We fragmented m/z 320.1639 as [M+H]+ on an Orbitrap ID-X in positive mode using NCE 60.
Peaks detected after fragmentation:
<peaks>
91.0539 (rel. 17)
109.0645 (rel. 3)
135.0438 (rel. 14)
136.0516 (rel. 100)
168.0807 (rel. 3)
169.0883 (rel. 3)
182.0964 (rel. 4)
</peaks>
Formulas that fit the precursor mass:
C21H21NO2 (-1.9 ppm), C14H21N7S (-4.0 ppm), C15H27Cl2N3 (-4.9 ppm); 16 CHNOPSFCl formulas within 5 ppm
Predicted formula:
C21H21NO2
Assigned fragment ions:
182.0964 C13H12N+, 168.0807 C12H10N+, 136.0516 C8H8O2+, 135.0438 C8H7O2+, 91.0539 C7H7+
What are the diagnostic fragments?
91.0539 = benzyl/tropylium
Deduced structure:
COc1cccc(CNc2ccc3c4c(cccc24)CC3)c1OC
